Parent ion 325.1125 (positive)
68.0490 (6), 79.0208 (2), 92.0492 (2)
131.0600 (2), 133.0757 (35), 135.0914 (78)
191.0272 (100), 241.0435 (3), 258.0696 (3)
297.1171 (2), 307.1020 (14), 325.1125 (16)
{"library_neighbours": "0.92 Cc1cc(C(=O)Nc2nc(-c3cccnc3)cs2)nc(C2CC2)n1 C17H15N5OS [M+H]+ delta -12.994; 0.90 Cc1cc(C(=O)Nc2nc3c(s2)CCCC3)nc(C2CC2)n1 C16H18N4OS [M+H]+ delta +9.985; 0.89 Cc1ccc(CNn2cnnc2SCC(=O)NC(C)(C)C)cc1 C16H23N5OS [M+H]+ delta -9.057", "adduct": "[M+H]+", "candidate_formulas": "C11H21ClF4N2S (+0.7 ppm), C17H22ClO2P (+1.9 ppm), C17H16N4OS (+2.3 ppm), C15H21N2O2PS (-2.8 ppm); 30 CHNOPSFCl formulas within 5 ppm", "formula": "C17H16N4OS", "smiles": "Cc1cc(C(=O)Nc2ccc3sc(C)nc3c2)nc(C2CC2)n1", "name": "2-Cyclopropyl-6-methyl-N-(2-methyl-1,3-benzothiazol-5-yl)pyrimidine-4-carboxamide", "instrument": "Orbitrap ID-X", "collision_energy": "45% (normalized)"}
